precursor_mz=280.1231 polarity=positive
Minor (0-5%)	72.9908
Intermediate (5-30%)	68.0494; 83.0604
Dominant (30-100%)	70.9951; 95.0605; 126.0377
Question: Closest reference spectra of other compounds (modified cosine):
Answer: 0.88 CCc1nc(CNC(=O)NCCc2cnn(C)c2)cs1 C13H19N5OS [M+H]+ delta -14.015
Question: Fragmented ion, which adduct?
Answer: [M+H]+
Question: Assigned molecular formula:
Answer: C12H17N5OS
Question: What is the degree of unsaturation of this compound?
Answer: 7
Question: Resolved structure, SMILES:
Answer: N(Cc1csc(CC)n1)C(=O)NCc1ccnn1C
Question: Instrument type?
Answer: Bruker timsTOF Pro 2
Question: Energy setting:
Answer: 60 eV
Question: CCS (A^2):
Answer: 161.5
